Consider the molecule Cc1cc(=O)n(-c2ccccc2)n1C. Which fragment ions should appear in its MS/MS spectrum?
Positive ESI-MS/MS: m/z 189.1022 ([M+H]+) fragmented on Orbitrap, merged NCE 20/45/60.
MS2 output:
m/z (Th):
189.1020,147.0914,144.0805,131.0727,130.0649,118.0648,106.0648,104.0491,95.0488,77.0382,65.0383,58.0649,56.0492
RA:
100.0,3.5,2.1,2.7,2.8,2.3,4.7,5.7,6.9,3.6,2.5,7.1,18.5
